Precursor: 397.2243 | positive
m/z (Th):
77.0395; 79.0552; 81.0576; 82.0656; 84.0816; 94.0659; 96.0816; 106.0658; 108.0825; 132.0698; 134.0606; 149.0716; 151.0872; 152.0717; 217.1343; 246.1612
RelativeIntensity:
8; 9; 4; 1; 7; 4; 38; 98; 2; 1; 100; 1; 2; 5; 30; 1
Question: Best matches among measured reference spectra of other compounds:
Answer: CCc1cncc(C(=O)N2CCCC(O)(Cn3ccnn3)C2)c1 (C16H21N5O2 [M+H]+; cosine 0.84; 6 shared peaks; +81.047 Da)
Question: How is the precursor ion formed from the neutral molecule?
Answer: [M+H]+
Question: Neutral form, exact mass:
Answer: 396.2161
Question: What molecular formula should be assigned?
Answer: C22H28N4O3
Question: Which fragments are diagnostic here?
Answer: 84.0816 = tetrahydropyridinium (piperidine type)
Question: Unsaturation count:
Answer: 11
Question: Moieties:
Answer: amide, alcohol, pyridine, piperidine
Question: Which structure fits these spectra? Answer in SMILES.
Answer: Cc1ccncc1CC(=O)NCC1(O)CCN(C(=O)Cc2cnccc2C)CC1
Question: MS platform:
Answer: Bruker timsTOF Pro 2
Question: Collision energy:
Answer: 60 eV
Question: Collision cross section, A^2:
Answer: 191.0
